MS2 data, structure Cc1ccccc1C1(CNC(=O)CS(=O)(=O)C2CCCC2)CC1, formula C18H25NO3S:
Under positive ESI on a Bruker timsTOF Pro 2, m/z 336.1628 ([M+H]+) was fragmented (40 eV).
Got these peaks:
91.0556 26 C7H7+
105.0702 24 C8H9+
105.9974 18 C2H4NO2S+
117.0704 100 C9H9+
121.0855 15
124.0068 10 C2H6NO3S+
132.0808 16 C9H10N+
143.0865 11 C11H11+
145.0658 10 C10H9O+
145.1028 71 C11H13+
160.1105 7
161.1178 16
162.1242 8
162.1302 14
170.0954 15 C12H12N+
171.1029 9
